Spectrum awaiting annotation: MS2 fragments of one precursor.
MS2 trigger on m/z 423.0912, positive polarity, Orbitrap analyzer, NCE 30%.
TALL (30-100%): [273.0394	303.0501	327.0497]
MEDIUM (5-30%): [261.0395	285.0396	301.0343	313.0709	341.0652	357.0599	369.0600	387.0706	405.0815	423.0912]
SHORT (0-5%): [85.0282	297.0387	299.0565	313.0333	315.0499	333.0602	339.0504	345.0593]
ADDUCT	[M+H]+
NEUTRAL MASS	422.0849
PRECURSOR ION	C19H19O11+
FRAGMENTS	387.0706 C19H15O9+; 357.0599 C18H13O8+; 327.0497 C17H11O7+; 303.0501 C15H11O7+; 273.0394 C14H9O6+
NEUTRAL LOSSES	H4O2 (two waters) to 387.0706
FORMULA	C19H18O11
RDBE	11
CLASS	Benzopyrans / 1-benzopyrans
NP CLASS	Shikimates and Phenylpropanoids / Xanthones
GROUPS	phenol; alcohol; benzene ring
SMILES	O=c1c2cc(O)c(O)cc2oc2c(C3OC(CO)C(O)C(O)C3O)c(O)cc(O)c12
NAME	Isomangiferin
